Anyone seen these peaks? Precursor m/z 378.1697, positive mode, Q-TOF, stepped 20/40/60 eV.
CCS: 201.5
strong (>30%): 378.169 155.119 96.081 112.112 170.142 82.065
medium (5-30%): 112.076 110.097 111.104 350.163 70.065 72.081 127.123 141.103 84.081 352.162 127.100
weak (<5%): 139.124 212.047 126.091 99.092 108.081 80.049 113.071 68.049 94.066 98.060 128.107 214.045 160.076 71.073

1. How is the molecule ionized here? [M+H]+
2. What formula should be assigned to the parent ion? C18H25ClN5O2+
3. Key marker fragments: 84.081 = tetrahydropyridinium (piperidine type)
4. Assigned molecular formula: C18H24ClN5O2
5. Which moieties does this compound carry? amide; methoxy; tertiary amine; benzene ring; piperidine; aryl chloride
6. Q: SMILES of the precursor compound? CCN1CCC(NC(=O)Cn2cc(-c3ccc(Cl)c(OC)c3)nn2)CC1
